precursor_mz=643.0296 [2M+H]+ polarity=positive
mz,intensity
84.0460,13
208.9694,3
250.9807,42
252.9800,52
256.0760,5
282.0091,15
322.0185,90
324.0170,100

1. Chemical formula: C13H12BrN3O2
2. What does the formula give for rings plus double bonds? 9
3. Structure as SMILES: CC(=O)N1CC(c2nc(-c3ccccc3Br)no2)C1
4. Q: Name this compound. 1-{3-[3-(2-bromophenyl)-1,2,4-oxadiazol-5-yl]azetidin-1-yl}ethan-1-one
5. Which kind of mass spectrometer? Bruker timsTOF Pro 2
6. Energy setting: 40 eV
7. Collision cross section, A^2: 221.6
